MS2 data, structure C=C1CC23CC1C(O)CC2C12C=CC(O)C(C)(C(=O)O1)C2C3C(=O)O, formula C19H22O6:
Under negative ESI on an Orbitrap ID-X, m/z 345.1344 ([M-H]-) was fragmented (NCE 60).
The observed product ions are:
170.0739	100	C12H10O-
209.0970	90	C15H13O-
83.0503	38	C5H7O-
41.0032	28	C2HO-
43.0189	27	C2H3O-
71.0502	25	C4H7O-
195.1177	24	C15H15-
239.1438	23	C17H19O-
209.1336	20	C16H17-
73.0295	19	C3H5O2-
184.0893	18	C13H12O-
179.0868	16
123.0819	13	C8H11O-
79.0554	12	C6H7-
193.1023	12
227.1078	11	C15H15O2-
